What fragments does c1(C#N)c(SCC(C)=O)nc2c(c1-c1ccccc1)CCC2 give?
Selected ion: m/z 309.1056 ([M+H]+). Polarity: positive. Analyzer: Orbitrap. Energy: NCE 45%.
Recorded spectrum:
267.0950[100.0] (C16H15N2S+); 253.0794[44.5] (C15H13N2S+); 265.0795[27.1] (C16H13N2S+); 251.0638[23.9] (C15H11N2S+); 309.1056[19.3] (C18H17N2OS+); 252.0716[18.9] (C15H12N2S+); 240.0842[9.6] (C15H14NS+); 266.0872[4.0] (C16H14N2S+)
